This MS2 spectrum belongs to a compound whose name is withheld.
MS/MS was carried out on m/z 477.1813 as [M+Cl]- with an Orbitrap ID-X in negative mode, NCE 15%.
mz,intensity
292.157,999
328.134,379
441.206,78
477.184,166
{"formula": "C25H26N6O2", "smiles": "c1(NC(=O)N2CCC3(C2)Nc2cccnc2N=C3NCc2ccccc2)ccc(OC)cc1"}
